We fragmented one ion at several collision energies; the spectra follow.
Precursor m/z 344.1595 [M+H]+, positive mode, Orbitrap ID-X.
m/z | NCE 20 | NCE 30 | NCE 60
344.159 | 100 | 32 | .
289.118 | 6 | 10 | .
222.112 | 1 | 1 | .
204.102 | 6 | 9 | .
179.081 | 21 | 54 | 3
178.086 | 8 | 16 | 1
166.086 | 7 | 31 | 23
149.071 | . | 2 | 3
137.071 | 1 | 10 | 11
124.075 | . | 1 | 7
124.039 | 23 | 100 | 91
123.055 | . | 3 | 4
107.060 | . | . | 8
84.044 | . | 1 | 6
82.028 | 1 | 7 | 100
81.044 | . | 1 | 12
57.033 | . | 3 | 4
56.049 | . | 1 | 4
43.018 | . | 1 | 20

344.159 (C18H22N3O4+) is most intense at low collision energy but is overtaken by 82.028 (C4H4NO+) at high collision energy.
Label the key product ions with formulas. 179.081 C9H11N2O2+, 178.086 C10H12NO2+, 166.086 C9H12NO2+, 137.071 C7H9N2O+, 124.039 C6H6NO2+, 82.028 C4H4NO+, 81.044 C4H5N2+, 43.018 C2H3O+
Which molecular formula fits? C18H21N3O4
What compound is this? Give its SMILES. Cc1noc(C)c1C(=O)N1CC(Oc2cc(C)n(C3CC3)c(=O)c2)C1
